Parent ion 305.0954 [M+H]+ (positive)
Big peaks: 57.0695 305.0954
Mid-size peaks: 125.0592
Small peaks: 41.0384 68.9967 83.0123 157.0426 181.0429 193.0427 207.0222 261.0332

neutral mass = 304.0882
formula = C15H16N2O3S
smiles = CCCCc1c(O)nc2sc3cc(OC)ccc3n2c1=O
name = 3-butyl-2-hydroxy-8-methoxy-4H-pyrimido[2,1-b][1,3]benzothiazol-4-one
instrument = Orbitrap ID-X
collision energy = NCE 20/45/60 merged
